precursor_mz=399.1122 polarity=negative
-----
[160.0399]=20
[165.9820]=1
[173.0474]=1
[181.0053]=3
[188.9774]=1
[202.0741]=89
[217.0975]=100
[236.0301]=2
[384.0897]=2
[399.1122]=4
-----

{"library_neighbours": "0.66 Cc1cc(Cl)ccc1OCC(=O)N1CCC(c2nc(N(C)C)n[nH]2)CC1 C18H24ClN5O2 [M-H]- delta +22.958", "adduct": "[M-H]-", "formula": "C21H21ClN2O4", "fragments": "217.0975 C12H13N2O2-, 202.0741 C11H10N2O2-, 160.0399 C9H6NO2-", "name": "1'-[2-(3-CHLORO-4-METHOXYPHENYL)ACETYL]-5-METHOXY-1,2-DIHYDROSPIRO[INDOLE-3,3'-PYRROLIDIN]-2-ONE", "smiles": "COc1ccc2c(c1)C1(CCN(C(=O)Cc3ccc(OC)c(Cl)c3)C1)C(=O)N2", "instrument": "Orbitrap ID-X", "collision_energy": "merged NCE 20/30/60"}
